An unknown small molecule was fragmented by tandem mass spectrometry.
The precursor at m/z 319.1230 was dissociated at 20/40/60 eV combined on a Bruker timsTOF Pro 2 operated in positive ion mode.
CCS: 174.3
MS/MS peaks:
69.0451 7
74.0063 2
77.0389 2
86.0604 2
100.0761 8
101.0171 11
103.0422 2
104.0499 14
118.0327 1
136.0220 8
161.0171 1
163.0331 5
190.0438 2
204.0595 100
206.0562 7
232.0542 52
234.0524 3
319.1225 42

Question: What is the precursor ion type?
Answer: [M+H]+
Question: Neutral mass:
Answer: 318.1150
Question: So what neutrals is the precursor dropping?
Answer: C4H9NO (morpholine) to 232.0542
Question: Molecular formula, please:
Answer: C15H18N4O2S
Question: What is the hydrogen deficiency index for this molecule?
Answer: 9
Question: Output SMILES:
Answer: CN(CC(=O)N1CCOCC1)c1nc(-c2ccccc2)ns1
